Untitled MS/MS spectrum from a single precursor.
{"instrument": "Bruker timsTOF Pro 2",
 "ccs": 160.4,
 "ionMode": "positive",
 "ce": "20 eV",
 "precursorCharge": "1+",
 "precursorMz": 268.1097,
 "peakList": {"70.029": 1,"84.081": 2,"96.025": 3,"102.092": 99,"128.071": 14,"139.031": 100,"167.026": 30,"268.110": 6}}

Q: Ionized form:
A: [M+H]+
Q: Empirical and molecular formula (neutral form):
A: C12H14FN3O3
Q: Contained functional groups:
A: amide; pyridine; morpholine; aryl fluoride
Q: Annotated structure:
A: c1(NC(=O)C(=O)N2CCOC(C)C2)ccc(F)cn1
